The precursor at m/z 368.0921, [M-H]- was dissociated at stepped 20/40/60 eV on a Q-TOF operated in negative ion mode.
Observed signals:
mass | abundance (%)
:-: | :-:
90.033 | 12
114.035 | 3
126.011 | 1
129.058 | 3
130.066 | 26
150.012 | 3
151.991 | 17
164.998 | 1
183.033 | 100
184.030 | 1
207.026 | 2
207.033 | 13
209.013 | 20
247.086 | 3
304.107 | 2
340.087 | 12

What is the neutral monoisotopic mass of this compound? 369.0993. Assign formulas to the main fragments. 209.013 C9H6ClN2O2-; 183.033 C8H8ClN2O-; 151.991 C7H3ClNO-. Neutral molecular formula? C18H16ClN5O2. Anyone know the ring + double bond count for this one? 13. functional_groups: amide; benzene ring; aryl chloride. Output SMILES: CNC(=O)c1ccc(Cl)c(NC(=O)c2cn(-c3cccc(C)c3)nn2)c1.
